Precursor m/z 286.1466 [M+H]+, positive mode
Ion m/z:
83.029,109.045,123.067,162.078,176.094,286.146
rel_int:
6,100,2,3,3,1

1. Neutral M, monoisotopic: 285.1390
2. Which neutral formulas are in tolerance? C15H16FN5 (+1.2 ppm), C14H20FNO4 (+5.9 ppm), C9H18F3N5O2 (-6.8 ppm), C10H22F2N3O2P (-8.6 ppm), C17H19NO3 (+9.9 ppm); 22 CHNOPSFCl formulas within 10 ppm
3. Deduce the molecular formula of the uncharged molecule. C15H16FN5
4. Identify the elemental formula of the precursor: C15H17FN5+
5. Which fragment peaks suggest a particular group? 109.045 = fluorobenzyl
6. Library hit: N-ethyl-N-[(3-fluorophenyl)methyl]-1-methyl-1H-pyrazolo[3,4-d]pyrimidin-4-amine
7. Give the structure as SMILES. CCN(Cc1cccc(F)c1)c1ncnc2c1cnn2C
8. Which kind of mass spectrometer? Bruker timsTOF Pro 2
9. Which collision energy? 40 eV
10. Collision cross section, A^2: 163.3
